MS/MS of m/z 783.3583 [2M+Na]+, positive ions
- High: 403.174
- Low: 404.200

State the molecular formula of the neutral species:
C21H24N4O3
What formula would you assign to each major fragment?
403.174 C21H24N4NaO3+
Double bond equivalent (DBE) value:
12
Instrument:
Bruker timsTOF Pro 2
Which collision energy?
20/40/60 eV combined
CCS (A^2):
269.7
